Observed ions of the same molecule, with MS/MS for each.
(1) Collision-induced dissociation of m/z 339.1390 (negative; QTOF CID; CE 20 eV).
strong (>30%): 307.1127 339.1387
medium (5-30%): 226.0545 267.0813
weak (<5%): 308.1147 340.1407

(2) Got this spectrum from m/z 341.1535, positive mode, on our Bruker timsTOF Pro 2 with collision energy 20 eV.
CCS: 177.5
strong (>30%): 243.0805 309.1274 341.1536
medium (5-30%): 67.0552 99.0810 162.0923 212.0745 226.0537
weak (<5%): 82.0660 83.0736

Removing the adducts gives 340.1463 from 339.1390 as [M-H]-, 340.1462 from 341.1535 as [M+H]+.
Determine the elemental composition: C16H24N2O4S. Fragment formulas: from the [M-H]- precursor, 307.1127 C15H19N2O3S-; 267.0813 C12H15N2O3S-; 226.0545 C10H12NO3S-. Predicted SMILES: CCN(C)C(=O)c1cccc(S(=O)(=O)NC2CCC2COC)c1.
